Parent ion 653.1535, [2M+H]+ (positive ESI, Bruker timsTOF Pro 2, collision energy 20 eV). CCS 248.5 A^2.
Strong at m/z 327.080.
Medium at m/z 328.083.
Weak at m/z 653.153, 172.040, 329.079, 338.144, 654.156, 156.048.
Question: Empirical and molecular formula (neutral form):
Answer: C17H14N2O3S
Question: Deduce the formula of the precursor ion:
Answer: C34H29N4O6S2+
Question: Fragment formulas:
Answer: 172.040 C10H6NO2+
Question: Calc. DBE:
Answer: 12
Question: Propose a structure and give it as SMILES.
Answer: CS(=O)c1cccc(NC(=O)c2c[nH]c3ccccc3c2=O)c1
